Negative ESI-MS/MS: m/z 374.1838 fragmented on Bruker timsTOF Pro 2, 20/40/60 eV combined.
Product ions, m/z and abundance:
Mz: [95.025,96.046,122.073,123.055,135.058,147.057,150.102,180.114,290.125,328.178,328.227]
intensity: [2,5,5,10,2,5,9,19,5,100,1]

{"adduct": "[M+HCOO]-", "formula": "C17H23N5O2", "name": "2-(1-ethyl-1H-pyrazol-4-yl)-N-[(5-methylpyridin-3-yl)methyl]morpholine-4-carboxamide", "smiles": "CCn1cc(C2CN(C(=O)NCc3cncc(C)c3)CCO2)cn1"}
